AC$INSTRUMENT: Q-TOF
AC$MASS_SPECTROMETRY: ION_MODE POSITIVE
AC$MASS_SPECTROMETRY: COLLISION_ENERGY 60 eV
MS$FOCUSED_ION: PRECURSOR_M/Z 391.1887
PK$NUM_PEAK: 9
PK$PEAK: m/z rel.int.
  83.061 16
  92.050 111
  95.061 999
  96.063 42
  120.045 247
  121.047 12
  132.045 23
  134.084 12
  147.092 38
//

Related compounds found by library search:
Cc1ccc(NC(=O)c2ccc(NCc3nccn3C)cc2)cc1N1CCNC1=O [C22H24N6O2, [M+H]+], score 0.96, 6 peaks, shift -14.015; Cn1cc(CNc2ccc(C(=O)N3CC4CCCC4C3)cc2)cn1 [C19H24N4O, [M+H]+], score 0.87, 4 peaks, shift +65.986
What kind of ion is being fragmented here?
[M+H]+
Candidate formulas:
C16H33F2O4PS (+2.3 ppm), C21H22N6O2 (+2.6 ppm), C12H30N4O8S (+7.7 ppm); 103 CHNOPSFCl formulas within 10 ppm
Provide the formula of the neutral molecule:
C21H22N6O2
Annotate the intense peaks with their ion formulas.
120.045 C7H6NO+; 95.061 C5H7N2+; 92.050 C6H6N+
Deduced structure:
c1(NCc2nccn2C)ccc(C(=O)Nc2ccc3c(c2)N(C(N)=O)CC3)cc1
